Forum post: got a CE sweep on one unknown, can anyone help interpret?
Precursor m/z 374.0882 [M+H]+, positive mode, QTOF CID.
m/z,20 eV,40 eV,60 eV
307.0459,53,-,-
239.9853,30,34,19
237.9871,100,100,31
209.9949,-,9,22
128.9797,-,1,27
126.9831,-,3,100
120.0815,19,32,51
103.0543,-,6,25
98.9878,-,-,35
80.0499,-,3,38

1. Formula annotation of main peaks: 307.0459 C12H11ClF3N2O2+, 209.9949 C7H4ClF3NO+, 103.0543 C8H7+, 80.0499 C5H6N+
2. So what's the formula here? C16H15ClF3N3O2
3. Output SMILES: O=C(c1cnc(OCC(F)(F)F)c(Cl)c1)N1CCCC1c1ccc[nH]1
